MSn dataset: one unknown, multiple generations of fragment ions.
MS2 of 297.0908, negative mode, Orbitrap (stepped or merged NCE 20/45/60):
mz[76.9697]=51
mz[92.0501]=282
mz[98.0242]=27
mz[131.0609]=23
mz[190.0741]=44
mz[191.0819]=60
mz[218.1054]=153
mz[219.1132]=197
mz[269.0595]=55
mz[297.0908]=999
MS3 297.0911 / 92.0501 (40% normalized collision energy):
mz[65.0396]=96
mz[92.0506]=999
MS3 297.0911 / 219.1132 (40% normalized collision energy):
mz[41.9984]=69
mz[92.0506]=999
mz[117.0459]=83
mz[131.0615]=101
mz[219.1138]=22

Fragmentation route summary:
C13H17N2O4S-, minus C7H11NO4S gives C6H6N-
C13H17N2O4S-, minus CH2O2S gives C12H15N2O2-
Name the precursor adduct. [M-H]-. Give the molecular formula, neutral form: C13H18N2O4S. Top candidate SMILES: CS(=O)(=O)Nc1ccc(C(=O)NCC2(O)CCC2)cc1.
